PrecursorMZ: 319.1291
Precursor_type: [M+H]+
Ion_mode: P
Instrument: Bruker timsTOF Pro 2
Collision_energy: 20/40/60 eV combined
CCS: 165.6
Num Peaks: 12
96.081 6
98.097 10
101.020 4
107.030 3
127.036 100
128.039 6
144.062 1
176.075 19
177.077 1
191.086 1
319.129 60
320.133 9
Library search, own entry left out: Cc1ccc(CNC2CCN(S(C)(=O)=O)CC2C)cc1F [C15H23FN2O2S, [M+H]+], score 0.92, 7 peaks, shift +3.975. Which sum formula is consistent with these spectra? C14H20F2N2O2S. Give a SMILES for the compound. CC1CN(S(C)(=O)=O)CCC1NCc1ccc(F)cc1F.
